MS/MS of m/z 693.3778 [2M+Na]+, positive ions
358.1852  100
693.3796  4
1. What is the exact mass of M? 335.1957
2. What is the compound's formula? C16H25N5O3
3. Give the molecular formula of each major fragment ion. 358.1852 C16H25N5NaO3+
4. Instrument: Bruker timsTOF Pro 2
5. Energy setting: 20 eV
6. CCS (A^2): 265.5
